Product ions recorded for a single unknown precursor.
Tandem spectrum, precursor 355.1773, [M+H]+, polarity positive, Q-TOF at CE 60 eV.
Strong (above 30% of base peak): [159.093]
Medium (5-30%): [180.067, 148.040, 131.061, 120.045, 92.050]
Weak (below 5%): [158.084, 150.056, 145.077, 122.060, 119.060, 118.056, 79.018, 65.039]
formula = C19H22N4O3
smiles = COC(=O)c1c(C)[nH]c(C(=O)NCCCc2nc3ccccc3[nH]2)c1C
name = methyl 5-{[3-(1H-1,3-benzodiazol-2-yl)propyl]carbamoyl}-2,4-dimethyl-1H-pyrrole-3-carboxylate
